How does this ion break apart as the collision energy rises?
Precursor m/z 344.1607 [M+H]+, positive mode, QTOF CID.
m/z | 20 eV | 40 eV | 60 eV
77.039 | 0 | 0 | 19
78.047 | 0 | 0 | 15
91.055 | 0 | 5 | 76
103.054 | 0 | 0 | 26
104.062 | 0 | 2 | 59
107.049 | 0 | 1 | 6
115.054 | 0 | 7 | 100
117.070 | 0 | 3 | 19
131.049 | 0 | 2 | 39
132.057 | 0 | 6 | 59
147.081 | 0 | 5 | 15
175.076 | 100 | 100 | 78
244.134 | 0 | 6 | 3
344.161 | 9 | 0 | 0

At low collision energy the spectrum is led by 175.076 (C11H11O2+); at high energy, 115.054 (C9H7+) takes over.
{"fragments": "175.076 C11H11O2+; 147.081 C10H11O+; 132.057 C7H6N3+; 131.049 C9H7O+; 117.070 C9H9+; 115.054 C9H7+; 104.062 C8H8+; 103.054 C8H7+", "formula": "C18H21N3O4", "smiles": "COc1ccc(C(=O)NC2COCC2Oc2cn[nH]c2)cc1C1CC1"}
